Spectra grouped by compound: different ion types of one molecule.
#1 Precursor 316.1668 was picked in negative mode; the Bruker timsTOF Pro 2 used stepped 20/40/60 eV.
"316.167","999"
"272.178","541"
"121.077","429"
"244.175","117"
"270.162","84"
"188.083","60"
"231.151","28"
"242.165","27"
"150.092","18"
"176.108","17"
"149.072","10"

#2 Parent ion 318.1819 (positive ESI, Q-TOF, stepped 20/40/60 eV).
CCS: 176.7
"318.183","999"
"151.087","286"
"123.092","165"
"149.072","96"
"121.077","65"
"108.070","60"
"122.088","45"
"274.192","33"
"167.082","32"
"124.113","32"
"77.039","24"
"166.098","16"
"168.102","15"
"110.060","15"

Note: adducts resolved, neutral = 317.1741 from 316.1668 as [M-H]-; 317.1746 from 318.1819 as [M+H]+.
- Formula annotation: C17H23N3O3
- Assign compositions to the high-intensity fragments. from the [M+H]+ precursor, 151.087 C8H11N2O+, 149.072 C8H9N2O+, 123.092 C7H11N2+, 121.077 C7H9N2+, 108.070 C6H8N2+
- Structure, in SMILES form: CCc1nnc(C)cc1C(=O)N1C(C(=O)O)CC2CCCCC21
